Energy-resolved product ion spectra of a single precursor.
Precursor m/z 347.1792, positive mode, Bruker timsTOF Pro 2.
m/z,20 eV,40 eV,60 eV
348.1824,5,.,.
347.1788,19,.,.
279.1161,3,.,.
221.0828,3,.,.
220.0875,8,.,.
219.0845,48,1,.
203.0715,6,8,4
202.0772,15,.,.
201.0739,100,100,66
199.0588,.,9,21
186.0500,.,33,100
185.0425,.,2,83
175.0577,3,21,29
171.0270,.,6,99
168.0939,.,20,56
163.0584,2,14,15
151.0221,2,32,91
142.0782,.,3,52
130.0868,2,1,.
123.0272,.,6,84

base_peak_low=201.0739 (C13H13S+); base_peak_high=186.0500 (C12H10S+)
1. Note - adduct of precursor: [M+H]+
2. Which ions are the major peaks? 219.0845 C13H15OS+, 201.0739 C13H13S+, 199.0588 C13H11S+, 186.0500 C12H10S+, 185.0425 C12H9S+, 175.0577 C11H11S+, 171.0270 C11H7S+, 163.0584 C10H11S+
3. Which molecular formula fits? C19H26N2O2S
4. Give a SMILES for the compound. Cc1ccc(SC2CCCC2)c(C(=O)NC2CCC(=O)N(C)C2)c1
